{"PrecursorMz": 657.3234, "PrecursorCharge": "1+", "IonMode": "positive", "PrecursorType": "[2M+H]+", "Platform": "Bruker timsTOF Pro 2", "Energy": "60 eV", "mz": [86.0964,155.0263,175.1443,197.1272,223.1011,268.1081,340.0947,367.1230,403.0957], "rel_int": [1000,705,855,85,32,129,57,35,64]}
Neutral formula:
C14H24N4O3S
Can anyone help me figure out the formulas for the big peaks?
223.1011 C10H15N4S+, 175.1443 C8H19N2O2+, 155.0263 C6H7N2OS+, 86.0964 C5H12N+
IHD?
5
Write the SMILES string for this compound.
Cc1nc(NC(=O)NC(CC(C)C)C(=O)NCCO)sc1C
